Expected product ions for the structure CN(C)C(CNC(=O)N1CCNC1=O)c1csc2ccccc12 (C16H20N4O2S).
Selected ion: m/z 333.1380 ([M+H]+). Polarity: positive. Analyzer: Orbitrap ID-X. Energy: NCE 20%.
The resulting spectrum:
333.1372:4
288.0805:100
202.0323:7
176.0532:2
159.0263:5
87.0552:6
46.0651:3
